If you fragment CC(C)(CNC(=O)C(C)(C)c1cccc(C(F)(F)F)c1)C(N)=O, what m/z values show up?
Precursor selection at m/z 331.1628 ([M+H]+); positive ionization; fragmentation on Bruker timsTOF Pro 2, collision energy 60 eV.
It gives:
109.0457 = 8
159.0426 = 100
187.0733 = 10 C10H10F3+
CCS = 174.5
